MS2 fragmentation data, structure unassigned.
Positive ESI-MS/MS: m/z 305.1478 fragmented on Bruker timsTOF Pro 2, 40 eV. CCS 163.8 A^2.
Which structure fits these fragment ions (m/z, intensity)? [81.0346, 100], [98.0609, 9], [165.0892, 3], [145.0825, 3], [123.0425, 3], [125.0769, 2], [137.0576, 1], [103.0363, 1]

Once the [M+H]+ adduct is accounted for, M = 305.1478 - 1.0073 = 304.1405 Da.
Of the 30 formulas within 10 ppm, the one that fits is C14H19F3N2O2 (+2.2 ppm, RDBE 5).
Interpreting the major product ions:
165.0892 C8H12F3+, loss of C6H8N2O2
98.0609 C5H8NO+, loss of C9H12F3NO
Rough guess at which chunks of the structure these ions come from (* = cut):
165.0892 *C1CCCCC1CC(F)(F)F
98.0609 *NCc1ccco1
Identified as O=C(NCc1ccco1)NC1CCCCC1CC(F)(F)F (molecular formula C14H19F3N2O2).
